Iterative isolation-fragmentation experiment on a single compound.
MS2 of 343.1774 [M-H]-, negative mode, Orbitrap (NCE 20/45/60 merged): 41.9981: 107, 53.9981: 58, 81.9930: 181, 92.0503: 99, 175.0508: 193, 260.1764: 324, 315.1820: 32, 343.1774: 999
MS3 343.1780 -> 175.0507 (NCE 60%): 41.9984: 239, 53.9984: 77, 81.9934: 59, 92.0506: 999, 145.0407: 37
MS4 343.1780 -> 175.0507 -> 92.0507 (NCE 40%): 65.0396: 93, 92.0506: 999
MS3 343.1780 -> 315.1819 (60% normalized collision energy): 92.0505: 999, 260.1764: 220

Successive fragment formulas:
C18H23N4O3- -(C9H16N2O)-> C9H7N2O2- -(C3HNO2)-> C6H6N-
C18H23N4O3- -(CO)-> C17H23N4O2-
What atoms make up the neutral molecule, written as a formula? C18H24N4O3. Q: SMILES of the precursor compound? CN1CCC(CCNC(=O)c2ccc3c(c2)NC(=O)CNC3=O)CC1.
